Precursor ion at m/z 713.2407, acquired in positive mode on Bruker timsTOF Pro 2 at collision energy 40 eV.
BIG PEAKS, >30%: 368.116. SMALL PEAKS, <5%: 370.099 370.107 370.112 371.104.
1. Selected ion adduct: [2M+Na]+
2. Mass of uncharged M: 345.1259
3. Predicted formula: C16H19N5O2S
